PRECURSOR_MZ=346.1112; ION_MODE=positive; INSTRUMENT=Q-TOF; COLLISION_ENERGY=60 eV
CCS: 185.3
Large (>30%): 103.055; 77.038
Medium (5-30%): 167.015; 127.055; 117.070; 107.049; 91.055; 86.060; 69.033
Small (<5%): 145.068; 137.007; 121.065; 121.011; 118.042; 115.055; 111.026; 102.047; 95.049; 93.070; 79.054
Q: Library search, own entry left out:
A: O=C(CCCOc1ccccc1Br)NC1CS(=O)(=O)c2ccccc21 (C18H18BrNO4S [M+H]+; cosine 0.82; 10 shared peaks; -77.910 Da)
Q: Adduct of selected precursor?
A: [M+H]+
Q: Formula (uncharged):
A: C18H19NO4S
Q: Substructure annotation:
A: amide; sulfone; benzene ring
Q: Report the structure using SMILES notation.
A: O=C(CCCOc1ccccc1)NC1CS(=O)(=O)c2ccccc21
